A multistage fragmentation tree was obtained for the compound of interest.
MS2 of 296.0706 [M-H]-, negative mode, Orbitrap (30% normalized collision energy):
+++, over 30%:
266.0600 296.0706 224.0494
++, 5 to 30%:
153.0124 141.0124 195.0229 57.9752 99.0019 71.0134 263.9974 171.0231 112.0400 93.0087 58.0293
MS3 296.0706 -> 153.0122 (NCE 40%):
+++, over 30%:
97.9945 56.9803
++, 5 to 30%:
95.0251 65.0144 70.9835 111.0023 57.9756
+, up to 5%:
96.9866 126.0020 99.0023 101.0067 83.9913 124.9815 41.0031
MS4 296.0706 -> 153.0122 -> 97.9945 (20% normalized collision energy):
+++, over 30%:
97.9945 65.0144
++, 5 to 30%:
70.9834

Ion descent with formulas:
C12H14N3O4S- -(C6H9NO3)-> C6H5N2OS- -(C3H3O)-> C3H2N2S-
Question: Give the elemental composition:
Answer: C12H15N3O4S
Question: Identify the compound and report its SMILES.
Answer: CC(=O)N1CC(C(=O)Nc2ncc(C3(O)COC3)s2)C1
